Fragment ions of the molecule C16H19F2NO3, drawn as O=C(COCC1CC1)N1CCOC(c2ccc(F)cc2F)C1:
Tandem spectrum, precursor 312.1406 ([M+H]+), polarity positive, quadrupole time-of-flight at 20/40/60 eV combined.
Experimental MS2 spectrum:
- major (> 30 %): 200.089, 258.094
- moderate (5–30 %): 127.036, 141.052, 155.056, 182.078, 212.089, 312.141
Collision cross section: 170.9
